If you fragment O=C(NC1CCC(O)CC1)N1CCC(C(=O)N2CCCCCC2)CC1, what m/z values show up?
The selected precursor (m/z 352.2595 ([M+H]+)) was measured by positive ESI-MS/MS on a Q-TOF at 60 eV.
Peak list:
67.054 7 <C5H7+>
79.054 6 <C6H7+>
81.070 15 <C6H9+>
83.086 15 <C6H11+>
84.081 43 <C5H10N+>
94.065 16 <C6H8N+>
98.097 23 <C6H12N+>
100.113 71 <C6H14N+>
112.076 47 <C6H10NO+>
126.092 28 <C7H12NO+>
194.155 100 <C12H20NO+>
237.160 14 <C13H21N2O2+>
